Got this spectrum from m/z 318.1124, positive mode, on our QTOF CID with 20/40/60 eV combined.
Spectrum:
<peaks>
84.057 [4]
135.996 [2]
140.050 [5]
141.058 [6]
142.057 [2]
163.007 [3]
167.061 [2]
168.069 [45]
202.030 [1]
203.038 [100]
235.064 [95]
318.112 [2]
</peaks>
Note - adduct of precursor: [M+H]+. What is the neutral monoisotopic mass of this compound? 317.1043. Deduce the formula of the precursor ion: C15H17ClN5O+. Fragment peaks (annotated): 235.064 C12H12ClN2O+, 203.038 C11H8ClN2+, 163.007 C8H4ClN2+, 84.057 C3H6N3+. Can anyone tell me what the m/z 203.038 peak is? C11H8ClN2+. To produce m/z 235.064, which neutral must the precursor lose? C3H5N3. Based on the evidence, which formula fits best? C15H16ClN5O. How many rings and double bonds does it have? 10. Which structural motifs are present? methoxy, aniline nitrogen, nitrile, benzene ring, pyrrolidine, aryl chloride. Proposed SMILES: COC1CC(c2nncn2C)N(c2ccc(C#N)c(Cl)c2)C1. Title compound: 2-chloro-4-[(2S,4R)-4-methoxy-2-(4-methyl-4H-1,2,4-triazol-3-yl)pyrrolidin-1-yl]benzonitrile.
